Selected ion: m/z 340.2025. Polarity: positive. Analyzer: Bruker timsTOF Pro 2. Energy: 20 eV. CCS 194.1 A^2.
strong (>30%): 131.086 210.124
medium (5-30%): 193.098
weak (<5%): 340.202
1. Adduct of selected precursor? [M+H]+
2. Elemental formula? C20H25N3O2
3. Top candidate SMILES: O=C(CCc1nnc(C2CCCC2)o1)NC1CCCc2ccccc21
